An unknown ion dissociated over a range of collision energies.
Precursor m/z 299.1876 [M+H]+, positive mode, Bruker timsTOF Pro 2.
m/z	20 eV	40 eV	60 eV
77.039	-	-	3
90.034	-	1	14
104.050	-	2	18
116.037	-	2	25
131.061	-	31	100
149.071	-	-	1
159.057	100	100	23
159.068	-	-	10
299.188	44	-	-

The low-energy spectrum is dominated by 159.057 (C9H7N2O+), the high-energy spectrum by 131.061 (C8H7N2+).
Fragments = 159.057 C9H7N2O+, 131.061 C8H7N2+, 116.037 C7H4N2+
Formula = C17H22N4O
Smiles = Cn1cnc2cc(C(=O)N3CCN4CCCCC4C3)ccc21
Name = 1-methyl-5-{octahydro-1H-pyrido[1,2-a]pyrazine-2-carbonyl}-1H-1,3-benzodiazole
